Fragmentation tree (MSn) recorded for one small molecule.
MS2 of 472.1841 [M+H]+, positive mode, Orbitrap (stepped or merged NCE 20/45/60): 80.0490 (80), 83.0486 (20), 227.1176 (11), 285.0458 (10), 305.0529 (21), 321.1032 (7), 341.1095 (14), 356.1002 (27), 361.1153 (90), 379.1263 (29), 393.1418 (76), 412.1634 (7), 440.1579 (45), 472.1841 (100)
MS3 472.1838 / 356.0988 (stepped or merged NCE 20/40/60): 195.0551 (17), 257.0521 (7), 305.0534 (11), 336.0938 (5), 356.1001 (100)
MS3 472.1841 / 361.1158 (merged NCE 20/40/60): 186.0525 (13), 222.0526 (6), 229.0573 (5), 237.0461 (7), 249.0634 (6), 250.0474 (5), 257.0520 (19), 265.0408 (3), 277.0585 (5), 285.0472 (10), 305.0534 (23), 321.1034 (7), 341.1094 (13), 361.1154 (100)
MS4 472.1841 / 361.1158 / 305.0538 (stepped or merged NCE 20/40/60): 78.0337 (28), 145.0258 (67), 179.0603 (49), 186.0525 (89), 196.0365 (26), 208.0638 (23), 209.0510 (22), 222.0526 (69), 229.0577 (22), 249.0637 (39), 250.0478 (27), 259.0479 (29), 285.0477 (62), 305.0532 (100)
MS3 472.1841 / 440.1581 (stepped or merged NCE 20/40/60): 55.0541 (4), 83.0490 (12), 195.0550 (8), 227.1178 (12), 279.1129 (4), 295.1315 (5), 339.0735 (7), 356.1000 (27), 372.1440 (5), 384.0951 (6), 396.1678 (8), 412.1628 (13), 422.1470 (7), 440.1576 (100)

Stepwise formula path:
C25H25F3N3O3+, minus C6H9NO gives C19H16F3N2O2+, minus C4H8 gives C15H8F3N2O2+
C25H25F3N3O3+, minus CH4O gives C24H21F3N3O2+
1. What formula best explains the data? C25H24F3N3O3
2. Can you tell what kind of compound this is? Organoheterocyclic compounds > Quinolines and derivatives > Phenylquinolines
3. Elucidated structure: COC(=O)C1=C(N)N(c2cccc(C(F)(F)F)c2)C2=C(C(=O)CC(C)(C)C2)C1c1cccnc1
